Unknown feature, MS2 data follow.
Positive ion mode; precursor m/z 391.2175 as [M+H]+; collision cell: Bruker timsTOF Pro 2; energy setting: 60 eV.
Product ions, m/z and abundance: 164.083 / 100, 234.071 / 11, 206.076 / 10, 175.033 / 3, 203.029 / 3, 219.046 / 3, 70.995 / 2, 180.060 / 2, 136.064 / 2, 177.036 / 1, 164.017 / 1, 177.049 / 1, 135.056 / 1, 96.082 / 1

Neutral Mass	390.2089
Precursor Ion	C20H31N4O2S+
Fragments	234.071 C11H12N3OS+, 206.076 C10H12N3S+
Formula	C20H30N4O2S
Rdbe	8
Groups	methoxy, tertiary amine, pyrrolidine, thiazole
Smiles	CCCC1(COC)CCCN1Cc1csc(-c2c(C)c(C)nn(C)c2=O)n1
